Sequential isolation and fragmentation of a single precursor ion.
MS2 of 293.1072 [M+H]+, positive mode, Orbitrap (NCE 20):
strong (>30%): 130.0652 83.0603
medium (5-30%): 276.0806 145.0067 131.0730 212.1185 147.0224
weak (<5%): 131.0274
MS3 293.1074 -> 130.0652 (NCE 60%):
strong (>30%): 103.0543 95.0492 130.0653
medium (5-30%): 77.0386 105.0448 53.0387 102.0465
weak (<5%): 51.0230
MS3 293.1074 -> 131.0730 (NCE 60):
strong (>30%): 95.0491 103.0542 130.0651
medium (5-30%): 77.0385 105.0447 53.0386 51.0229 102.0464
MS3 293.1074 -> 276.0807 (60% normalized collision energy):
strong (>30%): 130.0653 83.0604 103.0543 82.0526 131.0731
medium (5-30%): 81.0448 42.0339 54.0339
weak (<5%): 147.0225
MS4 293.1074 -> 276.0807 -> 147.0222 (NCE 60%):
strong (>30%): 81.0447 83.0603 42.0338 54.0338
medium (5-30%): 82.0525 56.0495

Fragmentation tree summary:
C13H17N4O2S+ -(C4H9N3O2S)-> C9H8N+
C13H17N4O2S+ -(C4H8N3O2S)-> C9H9N+
C13H17N4O2S+ -(H3N)-> C13H14N3O2S+ -(C9H7N)-> C4H7N2O2S+
FORMULA	C13H16N4O2S
SMILES	O=S(=O)(NC1Cc2ccccc2C1N)c1cn(C)cn1
NAME	N-[(1R,2R)-1-amino-2,3-dihydro-1H-inden-2-yl]-1-methyl-1H-imidazole-4-sulfonamide
